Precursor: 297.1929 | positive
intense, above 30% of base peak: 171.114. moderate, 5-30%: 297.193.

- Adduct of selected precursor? [M+H]+
- What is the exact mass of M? 296.1848
- What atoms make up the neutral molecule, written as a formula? C14H24N4O3
- What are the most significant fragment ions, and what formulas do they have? 171.114 C8H15N2O2+
- Hydrogen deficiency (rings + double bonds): 5
- In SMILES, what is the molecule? C1CN(C(=O)COC)CCN1Cc1nnc(C(C)(C)C)o1
- MS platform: Bruker timsTOF Pro 2
- CE: 20 eV
- CCS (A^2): 177.4
